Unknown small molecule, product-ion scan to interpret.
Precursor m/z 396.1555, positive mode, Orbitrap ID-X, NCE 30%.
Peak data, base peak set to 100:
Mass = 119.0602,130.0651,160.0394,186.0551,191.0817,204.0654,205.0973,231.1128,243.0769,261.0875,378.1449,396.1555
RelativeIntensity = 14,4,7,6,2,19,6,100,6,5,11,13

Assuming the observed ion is [M+H]+, M is 396.1555 - 1.0073 = 395.1482 Da.
Mass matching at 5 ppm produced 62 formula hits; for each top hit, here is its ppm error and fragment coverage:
C21H21N3O5 +0.3 ppm, 100%
C14H21N9O3S -1.5 ppm, 100%
C16H22ClN7O3 +2.4 ppm, 100%
Parsimony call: C21H21N3O5 (+0.3 ppm, RDBE 13) beats C14H21N9O3S, which covers the fragments equally but needs more heteroatom kinds.
The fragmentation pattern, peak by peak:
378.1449 C21H20N3O4+, loss of water (H2O)
243.0769 C13H11N2O3+, loss of C8H11NO2
231.1128 C13H15N2O2+, loss of C8H7NO3
205.0973 C11H13N2O2+, loss of C10H9NO3
204.0654 C11H10NO3+, loss of C10H12N2O2
160.0394 C9H6NO2+, loss of C12H16N2O3
119.0602 C7H7N2+, loss of C14H15NO5
In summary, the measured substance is OC(CNc1ccc(N2CCOCC2=O)cc1)CN1C(=O)c2ccccc2C1=O, of composition C21H21N3O5.
